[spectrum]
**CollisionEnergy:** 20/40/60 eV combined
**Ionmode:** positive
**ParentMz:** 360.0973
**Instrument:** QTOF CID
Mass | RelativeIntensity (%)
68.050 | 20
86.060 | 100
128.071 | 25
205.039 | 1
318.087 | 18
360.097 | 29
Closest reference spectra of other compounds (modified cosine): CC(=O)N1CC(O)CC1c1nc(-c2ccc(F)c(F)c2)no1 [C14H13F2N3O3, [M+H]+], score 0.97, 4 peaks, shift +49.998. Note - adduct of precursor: [M+H]+. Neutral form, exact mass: 359.0893. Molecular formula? C15H13F4N3O3. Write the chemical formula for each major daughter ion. 318.087 C13H12F4N3O2+; 128.071 C6H10NO2+; 86.060 C4H8NO+; 68.050 C4H6N+. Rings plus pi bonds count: 9. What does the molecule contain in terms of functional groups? amide; alcohol; benzene ring; pyrrolidine; trifluoromethyl; aryl fluoride. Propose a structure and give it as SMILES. CC(=O)N1CC(O)CC1c1nc(-c2cc(F)ccc2C(F)(F)F)no1.
